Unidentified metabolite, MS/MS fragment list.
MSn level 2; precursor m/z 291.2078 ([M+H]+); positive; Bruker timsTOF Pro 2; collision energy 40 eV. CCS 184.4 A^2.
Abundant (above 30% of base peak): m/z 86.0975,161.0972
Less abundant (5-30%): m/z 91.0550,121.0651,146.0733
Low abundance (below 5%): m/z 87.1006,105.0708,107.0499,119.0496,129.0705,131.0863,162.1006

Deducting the [M+H]+ adduct from the precursor gives 291.2078 - 1.0073 = 290.2005 Da.
Considering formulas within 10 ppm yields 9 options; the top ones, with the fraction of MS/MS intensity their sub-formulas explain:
C14H27FN2O3 -0.2 ppm, 51%
C10H26N8S +1.4 ppm, 48%
C17H26N2O2 +3.8 ppm, 96%
C12H27ClN6 +6.7 ppm, 86%
C10H23FN8O +9.1 ppm, 79%
Taking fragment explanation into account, C17H26N2O2 ranks highest (+3.8 ppm; RDBE 6).
Given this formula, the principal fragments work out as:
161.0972 C11H13O+, loss of C6H14N2O
146.0733 C10H10O+, loss of C7H17N2O
129.0705 C10H9+, loss of C7H18N2O2
121.0651 C8H9O+, loss of C9H18N2O
107.0499 C7H7O+, loss of C10H20N2O
91.0550 C7H7+, loss of C10H20N2O2; benzyl/tropylium
86.0975 C5H12N+, loss of C12H15NO2
Fragments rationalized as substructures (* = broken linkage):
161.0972 *C1CC(c2cccc(OC)c2)C1
146.0733 *Oc1cccc(C2CC(*)C2)c1
129.0705 *c1cccc(C2CC(*)C2)c1
121.0651 *C(*)c1cccc(OC)c1
Note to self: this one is COc1cccc(C2CC(NC(=O)CN(C)C(C)C)C2)c1, C17H26N2O2.
